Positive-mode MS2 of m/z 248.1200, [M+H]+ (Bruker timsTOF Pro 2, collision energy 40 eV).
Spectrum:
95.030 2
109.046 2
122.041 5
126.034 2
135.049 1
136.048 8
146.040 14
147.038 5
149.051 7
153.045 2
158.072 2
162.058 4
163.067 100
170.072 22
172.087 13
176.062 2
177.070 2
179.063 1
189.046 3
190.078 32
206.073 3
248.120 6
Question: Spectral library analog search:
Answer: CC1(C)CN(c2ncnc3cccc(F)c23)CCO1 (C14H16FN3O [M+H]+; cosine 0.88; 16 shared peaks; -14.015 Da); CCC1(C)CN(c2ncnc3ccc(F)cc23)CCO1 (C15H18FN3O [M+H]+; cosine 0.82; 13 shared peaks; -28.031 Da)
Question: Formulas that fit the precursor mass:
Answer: C5H16ClF2N7 (+1.4 ppm), C13H14FN3O (+2.6 ppm), C6H11F2N9 (+8.8 ppm); 12 CHNOPSFCl formulas within 10 ppm
Question: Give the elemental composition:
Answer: C13H14FN3O
Question: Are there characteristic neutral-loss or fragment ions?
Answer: 109.046 = fluorobenzyl
Question: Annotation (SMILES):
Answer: CC1COCCN1c1ncnc2cccc(F)c12
